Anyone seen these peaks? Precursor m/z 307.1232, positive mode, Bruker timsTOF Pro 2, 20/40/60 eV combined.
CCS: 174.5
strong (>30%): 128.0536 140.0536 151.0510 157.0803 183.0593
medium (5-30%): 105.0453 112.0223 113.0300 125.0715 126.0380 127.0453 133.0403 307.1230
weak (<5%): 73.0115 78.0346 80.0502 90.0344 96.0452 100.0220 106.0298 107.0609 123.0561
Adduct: [M+H]+
Neutral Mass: 306.1150
Precursor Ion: C14H19N4O2S+
Formula: C14H18N4O2S
Smiles: Cc1csc(C(C)CNC(=O)Nc2c[nH]c(=O)c(C)c2)n1
Name: 3-[2-(4-methyl-1,3-thiazol-2-yl)propyl]-1-(5-methyl-6-oxo-1,6-dihydropyridin-3-yl)urea
